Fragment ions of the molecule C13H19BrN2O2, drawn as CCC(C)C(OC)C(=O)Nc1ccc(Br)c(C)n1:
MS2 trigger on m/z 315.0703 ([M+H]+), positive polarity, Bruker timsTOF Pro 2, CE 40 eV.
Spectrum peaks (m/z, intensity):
strong (>30%): 169.9606 [C6H5BrN+] 186.9870 [C6H8BrN2+] 212.9663 [C7H6BrN2O+]
medium (5-30%): 142.9496 198.9870 [C7H8BrN2+]
weak (<5%): 69.0707 [C5H9+] 90.0347 [C6H4N+] 91.0414 [C6H5N+] 101.0968 [C6H13O+] 255.0505 [C11H16BrN2+]
